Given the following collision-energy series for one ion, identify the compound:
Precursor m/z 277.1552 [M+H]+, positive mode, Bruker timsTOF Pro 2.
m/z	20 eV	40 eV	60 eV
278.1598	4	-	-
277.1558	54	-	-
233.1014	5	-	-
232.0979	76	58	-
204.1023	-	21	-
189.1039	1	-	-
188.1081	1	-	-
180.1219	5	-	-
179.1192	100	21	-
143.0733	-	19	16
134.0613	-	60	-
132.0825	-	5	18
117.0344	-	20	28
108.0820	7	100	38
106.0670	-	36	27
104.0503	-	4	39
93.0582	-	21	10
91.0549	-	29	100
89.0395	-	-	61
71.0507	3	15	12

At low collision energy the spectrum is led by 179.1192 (C10H15N2O+); at high energy, 91.0549 (C7H7+) takes over.
- What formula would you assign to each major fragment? 232.0979 C13H14NO3+, 204.1023 C12H14NO2+, 179.1192 C10H15N2O+, 143.0733 C10H9N+, 134.0613 C8H8NO+, 132.0825 C9H10N+, 117.0344 C8H5O+, 108.0820 C7H10N+
- Suggest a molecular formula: C15H20N2O3
- Assigned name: (2R)-N-[5-(ethylcarbamoyl)-2-methylphenyl]oxolane-2-carboxamide
- SMILES: CCNC(=O)c1ccc(C)c(NC(=O)C2CCCO2)c1
